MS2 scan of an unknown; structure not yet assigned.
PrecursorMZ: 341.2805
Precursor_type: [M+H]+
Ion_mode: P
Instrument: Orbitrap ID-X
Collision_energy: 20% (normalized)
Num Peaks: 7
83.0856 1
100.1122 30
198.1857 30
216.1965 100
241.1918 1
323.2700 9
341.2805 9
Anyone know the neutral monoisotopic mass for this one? 340.2726. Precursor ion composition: C19H37N2O3+. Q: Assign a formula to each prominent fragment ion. 216.1965 C12H26NO2+, 198.1857 C12H24NO+, 100.1122 C6H14N+. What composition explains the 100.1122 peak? C6H14N+. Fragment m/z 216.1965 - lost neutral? C7H11NO. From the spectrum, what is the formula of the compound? C19H36N2O3. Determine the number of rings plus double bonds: 3. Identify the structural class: Fatty Acyls / Fatty acids and conjugates. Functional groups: carboxylic acid, urea, long alkyl chain. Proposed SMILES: N(C(=O)NCCCCCCCCCCCC(=O)O)C1CCCCC1. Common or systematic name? CUDA.
